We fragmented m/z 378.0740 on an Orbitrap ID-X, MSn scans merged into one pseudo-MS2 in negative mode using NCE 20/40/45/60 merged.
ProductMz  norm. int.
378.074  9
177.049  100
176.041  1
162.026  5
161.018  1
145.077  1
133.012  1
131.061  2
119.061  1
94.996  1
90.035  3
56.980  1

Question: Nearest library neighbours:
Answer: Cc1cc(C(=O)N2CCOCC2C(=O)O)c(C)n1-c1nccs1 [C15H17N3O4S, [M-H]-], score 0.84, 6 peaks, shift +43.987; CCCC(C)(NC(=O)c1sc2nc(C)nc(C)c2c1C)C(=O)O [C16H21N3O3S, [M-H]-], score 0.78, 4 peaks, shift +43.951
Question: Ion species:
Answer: [M-H]-
Question: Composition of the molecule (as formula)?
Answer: C17H18FN3O2S2
Question: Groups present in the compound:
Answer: sulfonamide; benzene ring; thiophene; pyrazole; aryl fluoride
Question: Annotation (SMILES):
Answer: Cc1nn(CCNS(=O)(=O)c2ccccc2F)c(C)c1-c1cccs1
